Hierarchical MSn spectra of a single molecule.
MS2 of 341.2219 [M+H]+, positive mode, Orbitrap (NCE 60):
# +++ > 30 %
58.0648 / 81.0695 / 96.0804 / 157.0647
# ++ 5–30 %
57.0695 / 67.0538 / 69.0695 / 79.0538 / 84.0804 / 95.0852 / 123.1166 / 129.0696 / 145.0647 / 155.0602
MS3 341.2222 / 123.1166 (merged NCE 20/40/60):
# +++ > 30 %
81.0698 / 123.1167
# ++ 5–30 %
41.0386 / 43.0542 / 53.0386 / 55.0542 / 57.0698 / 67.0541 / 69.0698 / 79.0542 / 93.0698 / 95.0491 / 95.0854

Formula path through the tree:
C21H29N2O2+, minus C12H14N2O2 gives C9H15+
Question: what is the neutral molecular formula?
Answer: C21H28N2O2
Question: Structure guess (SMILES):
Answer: CC1(C)CC(NC(=O)COc2ccc3ccccc3c2)CC(C)(C)N1
